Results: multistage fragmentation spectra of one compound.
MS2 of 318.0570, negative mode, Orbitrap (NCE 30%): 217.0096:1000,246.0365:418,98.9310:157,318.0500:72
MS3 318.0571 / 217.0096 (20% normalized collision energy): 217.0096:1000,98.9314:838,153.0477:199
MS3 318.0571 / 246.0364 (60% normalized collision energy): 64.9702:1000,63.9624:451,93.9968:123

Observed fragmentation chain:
C13H17ClNO4S-, minus C4H7NO2 gives C9H10ClO2S-
C13H17ClNO4S-, minus C3H4O2 gives C10H13ClNO2S-
{"adduct": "[M-H]-", "formula": "C13H18ClNO4S", "name": "2-[N-methyl-2-chloro-5-(propan-2-yl)benzenesulfonamido]propanoic acid", "smiles": "CN(C(C)C(=O)O)S(=O)(=O)c1cc(C(C)C)ccc1Cl"}
